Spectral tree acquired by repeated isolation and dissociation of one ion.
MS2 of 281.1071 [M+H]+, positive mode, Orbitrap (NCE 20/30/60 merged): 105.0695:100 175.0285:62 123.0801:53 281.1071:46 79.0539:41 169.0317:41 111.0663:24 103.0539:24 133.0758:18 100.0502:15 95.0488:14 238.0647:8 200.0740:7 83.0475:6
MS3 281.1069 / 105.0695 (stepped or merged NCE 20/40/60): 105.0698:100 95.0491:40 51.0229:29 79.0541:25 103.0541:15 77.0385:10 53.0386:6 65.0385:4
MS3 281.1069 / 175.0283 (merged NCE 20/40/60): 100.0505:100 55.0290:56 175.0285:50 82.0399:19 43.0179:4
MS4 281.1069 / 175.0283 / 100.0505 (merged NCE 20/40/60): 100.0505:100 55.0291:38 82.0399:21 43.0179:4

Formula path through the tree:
C12H17N4O2S+, minus C4H8N4O2S gives C8H9+
C12H17N4O2S+, minus C8H10 gives C4H7N4O2S+
Formula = C12H16N4O2S
Smiles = Cc1ccc(S(=O)(=O)N(C)Cc2ncn[nH]2)c(C)c1
